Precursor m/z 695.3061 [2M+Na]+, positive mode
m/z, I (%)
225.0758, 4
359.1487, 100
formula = C19H20N4O2
fragments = 359.1487 C19H20N4NaO2+; 225.0758 C10H10N4NaO+
smiles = COC1(c2ccccc2)CN(C(=O)Cn2ncc3cc(C)cnc32)C1
name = 1-(3-methoxy-3-phenylazetidin-1-yl)-2-{5-methyl-1H-pyrazolo[3,4-b]pyridin-1-yl}ethan-1-one
instrument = Bruker timsTOF Pro 2
collision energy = 60 eV
ccs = 267.8
